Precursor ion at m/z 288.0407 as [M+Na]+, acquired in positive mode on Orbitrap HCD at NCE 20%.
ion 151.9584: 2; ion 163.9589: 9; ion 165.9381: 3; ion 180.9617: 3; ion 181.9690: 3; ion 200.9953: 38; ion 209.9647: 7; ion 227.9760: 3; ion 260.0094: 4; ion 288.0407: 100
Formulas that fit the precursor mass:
C8H15ClF3NOS (-0.1 ppm), C8H9F2N3O5 (+1.7 ppm), C11H11N3O3S (-2.4 ppm), C13H12ClNO3 (+3.4 ppm), C11H8F5NO (-4.2 ppm); 19 CHNOPSFCl formulas within 5 ppm
Which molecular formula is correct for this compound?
C13H12ClNO3
Annotated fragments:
260.0094 C11H8ClNNaO3+
Name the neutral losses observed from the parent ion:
C2H4 (ethylene) to 260.0094
Annotation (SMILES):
CCOC(=O)COc1ccc(Cl)c2cccnc12
